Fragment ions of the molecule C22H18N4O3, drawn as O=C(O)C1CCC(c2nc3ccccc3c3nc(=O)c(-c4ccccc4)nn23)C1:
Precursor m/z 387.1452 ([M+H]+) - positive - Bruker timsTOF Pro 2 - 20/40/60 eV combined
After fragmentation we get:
data <- data.frame(mz = c(67.0547, 77.0388, 102.0346, 104.0503, 129.0457, 195.0920, 210.0663, 210.1030, 223.0786, 238.0977, 241.0978, 247.0981, 266.0943, 284.1032, 313.1455, 387.1458),
  intensity = c(5, 8, 3, 10, 18, 9, 4, 4, 3, 17, 3, 4, 5, 11, 5, 100),
  ann = c("C5H7+", "C6H5+", NA, NA, NA, NA, NA, NA, NA, NA, NA, "C15H11N4+", NA, NA, "C20H17N4+", "C22H19N4O3+"))
